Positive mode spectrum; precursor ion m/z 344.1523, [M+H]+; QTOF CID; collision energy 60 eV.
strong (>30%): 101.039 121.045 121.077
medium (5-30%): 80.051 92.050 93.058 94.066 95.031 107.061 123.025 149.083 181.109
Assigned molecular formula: C17H18FN5O2. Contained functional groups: methoxy; tertiary amine; benzene ring; pyrrolidine; aryl fluoride. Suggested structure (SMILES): COC1CN(Cc2ncc(-c3cccc(F)c3)o2)CC1c1c[nH]nn1.
